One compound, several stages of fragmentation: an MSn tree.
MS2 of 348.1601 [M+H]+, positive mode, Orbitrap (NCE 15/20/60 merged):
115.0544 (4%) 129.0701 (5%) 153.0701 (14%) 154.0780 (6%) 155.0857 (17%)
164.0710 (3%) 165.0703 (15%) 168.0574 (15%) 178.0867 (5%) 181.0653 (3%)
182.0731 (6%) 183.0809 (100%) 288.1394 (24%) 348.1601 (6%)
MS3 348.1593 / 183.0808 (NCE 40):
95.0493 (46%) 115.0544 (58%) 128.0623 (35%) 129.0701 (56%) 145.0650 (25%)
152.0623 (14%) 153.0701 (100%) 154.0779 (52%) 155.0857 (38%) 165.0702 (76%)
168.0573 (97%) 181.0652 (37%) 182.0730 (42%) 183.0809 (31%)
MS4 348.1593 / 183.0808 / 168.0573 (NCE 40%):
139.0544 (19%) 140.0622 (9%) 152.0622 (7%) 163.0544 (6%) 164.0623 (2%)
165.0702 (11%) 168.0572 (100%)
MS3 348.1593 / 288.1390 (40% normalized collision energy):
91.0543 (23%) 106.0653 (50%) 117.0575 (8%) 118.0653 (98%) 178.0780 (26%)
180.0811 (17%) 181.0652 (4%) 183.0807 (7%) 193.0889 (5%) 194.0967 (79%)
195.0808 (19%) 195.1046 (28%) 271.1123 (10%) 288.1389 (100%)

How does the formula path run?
C22H22NO3+, minus C9H11NO2 gives C13H11O+, minus CH3 gives C12H8O+
C22H22NO3+, minus C2H4O2 gives C20H18NO+
What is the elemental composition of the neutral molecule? C22H21NO3
Identify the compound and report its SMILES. O=C(O)CCc1ccc(NCc2cccc(Oc3ccccc3)c2)cc1
